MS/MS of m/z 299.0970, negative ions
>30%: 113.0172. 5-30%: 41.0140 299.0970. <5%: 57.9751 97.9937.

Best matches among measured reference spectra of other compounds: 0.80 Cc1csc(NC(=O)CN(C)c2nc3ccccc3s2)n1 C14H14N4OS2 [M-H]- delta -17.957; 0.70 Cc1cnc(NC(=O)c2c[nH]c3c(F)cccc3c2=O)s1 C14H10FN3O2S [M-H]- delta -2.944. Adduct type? [M-H]-. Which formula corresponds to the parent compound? C15H16N4OS. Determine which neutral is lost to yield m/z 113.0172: C11H10N2O. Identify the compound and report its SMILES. CCn1cc(NC(=O)Nc2nc(C)cs2)c2ccccc21. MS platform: Orbitrap ID-X. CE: NCE 15/20/60 merged.
